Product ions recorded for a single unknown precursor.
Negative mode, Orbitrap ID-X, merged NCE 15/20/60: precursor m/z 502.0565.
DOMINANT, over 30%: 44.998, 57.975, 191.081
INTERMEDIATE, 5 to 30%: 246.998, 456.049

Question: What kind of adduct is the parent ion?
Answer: [M+HCOO]-
Question: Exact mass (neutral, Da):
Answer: 457.0578
Question: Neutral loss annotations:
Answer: CH2O2 (formic acid from the adduct) to 456.049
Question: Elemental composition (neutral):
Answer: C18H17F2N3O5S2
Question: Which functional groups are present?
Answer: alcohol, methoxy, aniline nitrogen, sulfonamide, benzene ring, aryl fluoride
Question: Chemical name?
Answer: N-(2,4-Dimethoxybenzyl)-2,5-difluoro-4-(hydroxymethyl)-N-(1,2,4-thiadiazol-5-yl)benzenesulfonamide
Question: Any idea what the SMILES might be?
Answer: COc1ccc(CN(c2ncns2)S(=O)(=O)c2cc(F)c(CO)cc2F)c(OC)c1
